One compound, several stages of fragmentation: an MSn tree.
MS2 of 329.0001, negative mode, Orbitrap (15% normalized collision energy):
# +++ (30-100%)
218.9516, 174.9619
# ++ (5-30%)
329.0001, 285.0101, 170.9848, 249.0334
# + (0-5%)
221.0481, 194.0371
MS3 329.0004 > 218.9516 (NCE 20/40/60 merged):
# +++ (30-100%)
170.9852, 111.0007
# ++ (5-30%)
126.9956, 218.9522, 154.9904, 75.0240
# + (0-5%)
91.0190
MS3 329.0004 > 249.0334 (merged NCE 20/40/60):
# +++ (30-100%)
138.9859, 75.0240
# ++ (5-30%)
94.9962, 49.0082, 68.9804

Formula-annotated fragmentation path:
C12H10ClN2O5S- -(C5H6N2O)-> C7H4ClO4S-
C12H10ClN2O5S- -(CHClO2)-> C11H9N2O3S-
- In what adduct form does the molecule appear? [M-H]-
- Anyone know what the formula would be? C12H11ClN2O5S
- Assigned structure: CCc1oncc1NS(=O)(=O)c1ccc(C(=O)O)c(Cl)c1
- Name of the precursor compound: 2-chloro-4-[(5-ethyl-1,2-oxazol-4-yl)sulfamoyl]benzoic acid
